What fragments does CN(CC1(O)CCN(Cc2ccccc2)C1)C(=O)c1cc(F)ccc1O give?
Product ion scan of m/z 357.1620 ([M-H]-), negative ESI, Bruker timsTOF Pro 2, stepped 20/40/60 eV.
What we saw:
110.018: 10
111.026: 47
138.012: 6
155.015: 12
167.039: 10
168.047: 18
182.063: 21
357.162: 100
